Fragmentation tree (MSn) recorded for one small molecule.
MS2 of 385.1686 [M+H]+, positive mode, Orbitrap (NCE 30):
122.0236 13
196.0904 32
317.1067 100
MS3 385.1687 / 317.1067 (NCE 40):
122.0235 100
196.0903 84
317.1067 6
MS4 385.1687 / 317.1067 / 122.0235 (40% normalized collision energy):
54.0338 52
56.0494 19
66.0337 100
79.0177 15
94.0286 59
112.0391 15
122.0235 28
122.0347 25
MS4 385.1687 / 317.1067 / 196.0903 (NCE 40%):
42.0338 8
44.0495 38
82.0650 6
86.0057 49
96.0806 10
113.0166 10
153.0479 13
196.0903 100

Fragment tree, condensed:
C20H25N4O2S+, minus C5H8 gives C15H17N4O2S+, minus C9H13N3S gives C6H4NO2+
C20H25N4O2S+, minus C5H8 gives C15H17N4O2S+, minus C6H3NO2 gives C9H14N3S+
Q: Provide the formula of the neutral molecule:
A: C20H24N4O2S
Q: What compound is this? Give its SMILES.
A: O=C(c1ccc(OC2CCCC2)nc1)N1CC2CN(c3nccs3)CC2C1
Q: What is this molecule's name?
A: 2-(cyclopentyloxy)-5-[5-(1,3-thiazol-2-yl)-octahydropyrrolo[3,4-c]pyrrole-2-carbonyl]pyridine
